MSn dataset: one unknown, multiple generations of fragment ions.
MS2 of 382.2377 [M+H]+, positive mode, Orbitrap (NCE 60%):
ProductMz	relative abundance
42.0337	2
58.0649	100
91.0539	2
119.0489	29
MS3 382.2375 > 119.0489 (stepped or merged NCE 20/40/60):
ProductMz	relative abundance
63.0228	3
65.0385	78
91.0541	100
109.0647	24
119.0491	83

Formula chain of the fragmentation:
C24H32NO3+ -(C16H25NO2)-> C8H7O+
Formula	C24H31NO3
Class	Depsides and depsidones
Smiles	Cc1ccc(C(=O)Oc2ccc(C(CN(C)C)C3(O)CCCCC3)cc2)cc1
Name	Ansofaxine
